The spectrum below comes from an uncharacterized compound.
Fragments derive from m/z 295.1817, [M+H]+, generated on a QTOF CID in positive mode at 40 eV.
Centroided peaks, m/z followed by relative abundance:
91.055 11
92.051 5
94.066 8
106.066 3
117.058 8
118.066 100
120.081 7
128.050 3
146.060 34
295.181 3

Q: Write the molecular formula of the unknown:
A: C19H22N2O
Q: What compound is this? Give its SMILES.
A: CCCCc1ccc(NC(=O)C2CC2c2cccnc2)cc1
